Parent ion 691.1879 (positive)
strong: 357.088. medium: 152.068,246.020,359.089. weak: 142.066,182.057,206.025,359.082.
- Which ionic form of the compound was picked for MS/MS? [2M+Na]+
- Neutral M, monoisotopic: 334.0987
- Based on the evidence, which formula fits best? C16H18N2O4S
- Composition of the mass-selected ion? C32H36N4NaO8S2+
- For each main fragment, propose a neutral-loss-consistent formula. 357.088 C16H18N2NaO4S+; 152.068 C6H11NNaO2+
- In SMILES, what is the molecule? CC1(C(=O)O)CCCN1S(=O)(=O)Cc1cccc2cccnc12
- Instrument: Bruker timsTOF Pro 2
- Energy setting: 40 eV
- Collision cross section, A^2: 248.2
